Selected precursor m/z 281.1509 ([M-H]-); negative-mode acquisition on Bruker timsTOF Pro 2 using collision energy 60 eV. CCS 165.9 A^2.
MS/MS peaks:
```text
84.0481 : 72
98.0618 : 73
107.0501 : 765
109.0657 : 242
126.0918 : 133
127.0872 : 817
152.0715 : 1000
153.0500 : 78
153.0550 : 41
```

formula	C14H22N2O4
smiles	NC(=O)C1CCCN(C(=O)C2CCCC(C(=O)O)C2)C1
name	3-(3-carbamoylpiperidine-1-carbonyl)cyclohexane-1-carboxylic acid
